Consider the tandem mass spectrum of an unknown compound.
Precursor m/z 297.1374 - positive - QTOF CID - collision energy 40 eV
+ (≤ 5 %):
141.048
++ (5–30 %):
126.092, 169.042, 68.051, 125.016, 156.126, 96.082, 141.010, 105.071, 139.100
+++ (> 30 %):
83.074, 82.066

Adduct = [M+H]+
Neutral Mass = 296.1292
Precursor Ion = C15H22ClN2O2+
Fragments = 169.042 C9H10ClO+, 156.126 C8H16N2O+, 126.092 C7H12NO+, 125.016 C7H6Cl+, 96.082 C6H10N+, 83.074 C5H9N+, 82.066 C5H8N+, 68.051 C4H6N+
Formula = C15H21ClN2O2
Groups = amide; primary amine; benzene ring; pyrrolidine; aryl chloride
Smiles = Cc1cc(Cl)ccc1OC(C)C(=O)N1CCC(CN)C1
Name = 1-[3-(aminomethyl)pyrrolidin-1-yl]-2-(4-chloro-2-methylphenoxy)propan-1-one
